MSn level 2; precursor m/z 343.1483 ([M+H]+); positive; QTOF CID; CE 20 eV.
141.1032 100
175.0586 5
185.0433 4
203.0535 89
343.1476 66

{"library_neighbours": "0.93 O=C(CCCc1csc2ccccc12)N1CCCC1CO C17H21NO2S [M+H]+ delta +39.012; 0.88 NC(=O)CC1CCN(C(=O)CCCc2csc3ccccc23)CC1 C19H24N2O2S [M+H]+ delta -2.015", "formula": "C19H22N2O2S", "precursor_ion": "C19H23N2O2S+", "fragments": "203.0535 C12H11OS+; 185.0433 C12H9S+; 175.0586 C11H11S+; 141.1032 C7H13N2O+", "smiles": "O=C1NCC2C1CCCN2C(=O)CCCc1csc2ccccc12"}
